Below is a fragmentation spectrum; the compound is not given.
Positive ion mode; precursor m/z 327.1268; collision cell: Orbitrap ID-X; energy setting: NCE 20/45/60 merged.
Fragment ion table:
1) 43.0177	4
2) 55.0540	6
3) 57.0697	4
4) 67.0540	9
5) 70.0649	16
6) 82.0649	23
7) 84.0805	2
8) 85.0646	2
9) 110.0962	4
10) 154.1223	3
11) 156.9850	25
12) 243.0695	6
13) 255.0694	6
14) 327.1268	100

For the [M+H]+ case the neutral comes to 327.1268 - 1.0073 = 326.1195 Da.
Accurate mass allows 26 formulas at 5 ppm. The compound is C16H20ClFN2O2 (-0.6 ppm, 7 rings plus double bonds).
So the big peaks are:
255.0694 C12H13ClFN2O+, loss of C4H8O
243.0695 C11H13ClFN2O+, loss of C5H8O
156.9850 C7H3ClFO+, loss of C9H18N2O
82.0649 C5H8N+, loss of C11H13ClFNO2
70.0649 C4H8N+, loss of C12H13ClFNO2; pyrrolinium (proline/pyrrolidine immonium)
67.0540 C5H7+, loss of C11H14ClFN2O2
55.0540 C4H7+, loss of C12H14ClFN2O2
The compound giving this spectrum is 2-Chloro-4-fluoro-N-[1-(oxan-4-yl)pyrrolidin-3-yl]benzamide, C16H20ClFN2O2, SMILES O=C(NC1CCN(C2CCOCC2)C1)c1ccc(F)cc1Cl.
